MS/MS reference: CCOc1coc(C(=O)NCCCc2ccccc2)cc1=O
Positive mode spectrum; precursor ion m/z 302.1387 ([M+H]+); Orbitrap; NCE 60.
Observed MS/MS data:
```
55.018,0.024 C3H3O+;
67.017,0.042 C4H3O+;
68.997,0.041;
83.012,0.020 C4H3O2+;
91.054,1.000 C7H7+;
95.012,0.042 C5H3O2+;
113.023,0.906 C5H5O3+;
139.002,0.089 C6H3O4+;
156.029,0.039 C6H6NO4+
```
